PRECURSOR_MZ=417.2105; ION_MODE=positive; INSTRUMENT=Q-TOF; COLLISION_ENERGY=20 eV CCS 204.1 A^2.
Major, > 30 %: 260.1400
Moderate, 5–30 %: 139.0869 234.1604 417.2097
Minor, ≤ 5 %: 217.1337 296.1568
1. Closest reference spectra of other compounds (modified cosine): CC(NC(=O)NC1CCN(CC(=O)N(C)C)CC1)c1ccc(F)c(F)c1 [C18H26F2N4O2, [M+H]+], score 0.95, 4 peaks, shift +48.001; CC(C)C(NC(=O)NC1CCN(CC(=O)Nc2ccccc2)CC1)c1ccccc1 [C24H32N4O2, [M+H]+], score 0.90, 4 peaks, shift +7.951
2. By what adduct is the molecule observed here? [M+H]+
3. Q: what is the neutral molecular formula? C22H26F2N4O2
4. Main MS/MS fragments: 260.1400 C14H18N3O2+, 234.1604 C13H20N3O+, 139.0869 C7H11N2O+
5. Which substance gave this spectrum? 2-[4-({[1-(3,4-difluorophenyl)ethyl]carbamoyl}amino)piperidin-1-yl]-N-phenylacetamide
6. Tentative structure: CC(NC(=O)NC1CCN(CC(=O)Nc2ccccc2)CC1)c1ccc(F)c(F)c1
